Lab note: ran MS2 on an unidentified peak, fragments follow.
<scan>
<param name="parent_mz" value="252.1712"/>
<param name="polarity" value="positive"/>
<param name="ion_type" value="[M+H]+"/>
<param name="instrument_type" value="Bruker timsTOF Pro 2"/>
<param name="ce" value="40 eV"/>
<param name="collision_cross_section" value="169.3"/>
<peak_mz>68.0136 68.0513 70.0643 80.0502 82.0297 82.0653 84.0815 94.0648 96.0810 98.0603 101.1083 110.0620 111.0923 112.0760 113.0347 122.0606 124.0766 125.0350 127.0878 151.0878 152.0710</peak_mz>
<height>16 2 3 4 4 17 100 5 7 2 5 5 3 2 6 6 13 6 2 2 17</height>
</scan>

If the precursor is [M+H]+, then M = 252.1712 - 1.0073 = 251.1639 Da.
10 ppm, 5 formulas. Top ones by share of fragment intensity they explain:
C13H21N3O2 +2.2 ppm, 99%
C10H22FN3O3 -2.4 ppm, 49%
C11H26NO3P -4.4 ppm, 46%
C8H22ClN7 +5.6 ppm, 61%
Assigning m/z 124.0766 as C7H10NO+ works for C13H21N3O2; the same peak has no subformula in C8H22ClN7.
Fragment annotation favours C13H21N3O2, with a +2.2 ppm error and RDBE of 5.
Interpreting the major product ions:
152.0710 C8H10NO2+, loss of C5H12N2
124.0766 C7H10NO+, loss of C6H12N2O
84.0815 C5H10N+, loss of C8H12N2O2
82.0653 C5H8N+, loss of C8H14N2O2
68.0136 C3H2NO+, loss of C10H20N2O
Bond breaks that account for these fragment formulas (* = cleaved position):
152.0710 *C(=O)c1cc(C(C)CC)no1
124.0766 *c1cc(C(C)CC)no1
82.0653 *CC1CCN(*)C1
68.0136 *c1cc(*)on1
The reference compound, CCC(C)c1cc(C(=O)N2CCC(CN)C2)on1, has the formula C13H21N3O2.
